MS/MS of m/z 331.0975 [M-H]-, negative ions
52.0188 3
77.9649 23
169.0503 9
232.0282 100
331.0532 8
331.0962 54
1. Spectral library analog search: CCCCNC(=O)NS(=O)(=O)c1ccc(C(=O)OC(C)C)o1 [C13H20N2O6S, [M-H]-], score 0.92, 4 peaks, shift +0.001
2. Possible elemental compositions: C21H16O4 (-0.2 ppm), C9H17ClN10S (+0.3 ppm), C19H18F2OS (+0.4 ppm); 42 CHNOPSFCl formulas within 5 ppm
3. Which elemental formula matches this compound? C21H16O4
4. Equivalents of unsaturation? 14
5. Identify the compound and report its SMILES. Cc1cc(=O)oc2c(C)c3oc(C(=O)c4ccccc4)c(C)c3cc12
6. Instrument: Orbitrap ID-X
7. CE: stepped or merged NCE 20/30/60
